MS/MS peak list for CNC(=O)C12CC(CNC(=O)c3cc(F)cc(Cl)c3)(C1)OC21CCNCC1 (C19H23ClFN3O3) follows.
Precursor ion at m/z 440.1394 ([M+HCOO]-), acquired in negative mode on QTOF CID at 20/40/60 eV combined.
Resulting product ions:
128.9911 | 2 <C6H3ClF-> / 171.9970 | 11 <C7H4ClFNO-> / 210.0127 | 2 <C10H6ClFNO-> / 295.0654 | 16 <C14H13ClFN2O2-> / 394.1337 | 100 <C19H22ClFN3O3->
